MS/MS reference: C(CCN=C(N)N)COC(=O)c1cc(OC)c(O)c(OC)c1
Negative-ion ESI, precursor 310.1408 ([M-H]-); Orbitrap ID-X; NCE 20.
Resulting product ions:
peaks:
  197.0447: 11  # C9H9O5-
  280.0927: 4  # C12H14N3O5-
  295.1160: 57  # C13H17N3O5-
  310.1394: 100  # C14H20N3O5-
